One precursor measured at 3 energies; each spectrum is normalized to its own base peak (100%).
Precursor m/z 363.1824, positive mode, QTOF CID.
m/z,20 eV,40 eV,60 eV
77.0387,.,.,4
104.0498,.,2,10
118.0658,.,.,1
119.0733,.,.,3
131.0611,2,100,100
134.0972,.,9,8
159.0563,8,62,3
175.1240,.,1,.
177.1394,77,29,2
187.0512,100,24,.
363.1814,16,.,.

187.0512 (C10H7N2O2+) rules the low-energy spectrum, and 131.0611 (C8H7N2+) rules the high-energy one.
- Adduct: [M+H]+
- Can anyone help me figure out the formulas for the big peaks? 187.0512 C10H7N2O2+, 177.1394 C11H17N2+, 159.0563 C9H7N2O+, 131.0611 C8H7N2+, 104.0498 C7H6N+
- Neutral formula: C21H22N4O2
- Elucidated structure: Cc1cccc(N2CCN(C(=O)Cn3c(=O)cnc4ccccc43)CC2)c1
